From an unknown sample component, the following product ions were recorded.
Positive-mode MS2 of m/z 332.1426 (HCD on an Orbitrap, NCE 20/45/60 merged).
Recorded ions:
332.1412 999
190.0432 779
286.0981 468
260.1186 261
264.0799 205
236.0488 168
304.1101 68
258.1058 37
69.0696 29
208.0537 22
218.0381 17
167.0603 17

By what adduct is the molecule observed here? [M+H]+. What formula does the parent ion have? C17H22N3O2S+. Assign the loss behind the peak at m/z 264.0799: C5H8. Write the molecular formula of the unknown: C17H21N3O2S. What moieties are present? ester; aniline nitrogen; thiophene; pyrimidine. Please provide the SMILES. CCOC(=O)C1CCc2sc3ncnc(NC4CCCC4)c3c21.
